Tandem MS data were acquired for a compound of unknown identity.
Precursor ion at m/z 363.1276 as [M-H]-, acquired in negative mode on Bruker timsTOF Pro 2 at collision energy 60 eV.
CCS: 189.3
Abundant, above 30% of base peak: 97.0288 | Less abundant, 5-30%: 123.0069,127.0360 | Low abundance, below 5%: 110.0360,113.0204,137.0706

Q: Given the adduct [M-H]-, what is the neutral mass? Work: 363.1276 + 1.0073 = 364.1349 Da.
Formula: C17H18F2N4O3, +0.5 ppm, RDBE 10 (one of 99 candidates at 10 ppm).
Going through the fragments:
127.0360 C7H5F2-, loss of C10H12N4O3
123.0069 C7HF2-, loss of C10H16N4O3
Observed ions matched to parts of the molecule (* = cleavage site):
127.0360 *Cc1ccc(F)c(F)c1
The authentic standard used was N-[(3,4-difluorophenyl)methyl]-2-[5-(3-ethyl-2-oxopyrrolidin-3-yl)-1,2,4-oxadiazol-3-yl]acetamide, C17H18F2N4O3, SMILES CCC1(c2nc(CC(=O)NCc3ccc(F)c(F)c3)no2)CCNC1=O.
